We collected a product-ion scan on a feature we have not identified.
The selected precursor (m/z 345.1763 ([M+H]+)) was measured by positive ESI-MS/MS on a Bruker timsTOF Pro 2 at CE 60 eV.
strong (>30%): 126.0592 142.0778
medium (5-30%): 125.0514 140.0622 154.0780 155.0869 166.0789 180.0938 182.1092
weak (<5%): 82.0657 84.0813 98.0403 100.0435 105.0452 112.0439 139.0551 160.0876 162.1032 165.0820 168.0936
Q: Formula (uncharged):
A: C15H25FN4O2S
Q: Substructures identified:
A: sulfonamide; pyrrolidine; pyrimidine; aryl fluoride
Q: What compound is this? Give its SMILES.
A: CCCCS(=O)(=O)N1CCC(CNc2ncnc(CC)c2F)C1
